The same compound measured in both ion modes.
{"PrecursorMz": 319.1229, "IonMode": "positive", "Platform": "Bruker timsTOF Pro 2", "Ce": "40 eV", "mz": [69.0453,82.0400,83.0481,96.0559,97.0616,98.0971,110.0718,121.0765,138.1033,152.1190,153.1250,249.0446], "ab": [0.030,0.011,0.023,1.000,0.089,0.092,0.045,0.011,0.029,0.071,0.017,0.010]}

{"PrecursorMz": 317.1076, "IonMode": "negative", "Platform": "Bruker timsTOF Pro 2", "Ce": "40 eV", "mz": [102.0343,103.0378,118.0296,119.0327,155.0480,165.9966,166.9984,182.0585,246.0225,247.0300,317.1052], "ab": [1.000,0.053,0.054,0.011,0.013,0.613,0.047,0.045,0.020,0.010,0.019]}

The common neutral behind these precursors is 318.1156 from 319.1229 as [M+H]+, 318.1149 from 317.1076 as [M-H]-.
1. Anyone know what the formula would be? C15H18N4O2S
2. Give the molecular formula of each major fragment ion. from the [M+H]+ precursor, 152.1190 C8H14N3+, 110.0718 C5H8N3+, 96.0559 C4H6N3+, 69.0453 C3H5N2+
3. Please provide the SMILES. CC(C)CCN(c1cn[nH]c1)S(=O)(=O)c1cccc(C#N)c1
